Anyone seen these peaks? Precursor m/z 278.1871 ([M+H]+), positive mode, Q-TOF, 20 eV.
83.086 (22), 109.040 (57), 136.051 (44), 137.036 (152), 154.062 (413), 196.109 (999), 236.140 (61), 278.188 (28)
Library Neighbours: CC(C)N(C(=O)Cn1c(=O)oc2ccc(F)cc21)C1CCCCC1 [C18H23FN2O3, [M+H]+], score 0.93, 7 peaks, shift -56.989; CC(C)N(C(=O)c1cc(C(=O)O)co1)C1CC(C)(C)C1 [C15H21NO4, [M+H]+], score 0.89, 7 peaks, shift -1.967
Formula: C15H23N3O2
Fragments: 236.140 C12H18N3O2+, 196.109 C9H14N3O2+, 154.062 C6H8N3O2+, 137.036 C6H5N2O2+, 136.051 C6H6N3O+, 109.040 C5H5N2O+
Smiles: COc1cncc(C(=O)N(C(C)C)C2CCCCC2)n1
